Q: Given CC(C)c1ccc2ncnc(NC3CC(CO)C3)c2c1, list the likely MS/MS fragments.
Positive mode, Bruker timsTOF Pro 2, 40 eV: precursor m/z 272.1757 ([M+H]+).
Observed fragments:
peak_mz	Relative intensity	Annotation
171.091	12	C11H11N2+
172.088	28	C10H10N3+
173.095	43
187.123	12
188.119	100	C11H14N3+
199.110	8
200.118	9	C12H14N3+
214.134	42	C13H16N3+
Ion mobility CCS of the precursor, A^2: 168.1
